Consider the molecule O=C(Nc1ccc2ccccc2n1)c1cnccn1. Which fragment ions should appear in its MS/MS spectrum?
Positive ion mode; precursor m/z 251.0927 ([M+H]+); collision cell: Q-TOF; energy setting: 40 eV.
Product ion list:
s [30-100%] | 79.0300 [C4H3N2+] 128.0502 [C9H6N+] 171.0560 [C10H7N2O+]
m [5-30%] | 81.0455 [C4H5N2+]
w [0-5%] | 101.0392 107.0246 [C5H3N2O+] 146.0605
Collision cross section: 152.0
